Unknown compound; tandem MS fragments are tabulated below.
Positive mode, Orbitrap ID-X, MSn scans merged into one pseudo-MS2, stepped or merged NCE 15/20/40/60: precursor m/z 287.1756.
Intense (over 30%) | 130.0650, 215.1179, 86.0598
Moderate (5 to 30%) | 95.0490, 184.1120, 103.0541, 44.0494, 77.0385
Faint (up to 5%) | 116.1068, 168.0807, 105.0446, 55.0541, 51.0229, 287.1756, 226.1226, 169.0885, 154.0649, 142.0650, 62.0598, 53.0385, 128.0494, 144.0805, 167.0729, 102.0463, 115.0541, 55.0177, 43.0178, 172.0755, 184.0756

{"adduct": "[M+H]+", "formula": "C17H22N2O2", "smiles": "c1[nH]c2ccccc2c1CCC(=O)NCCOCC(=C)C"}
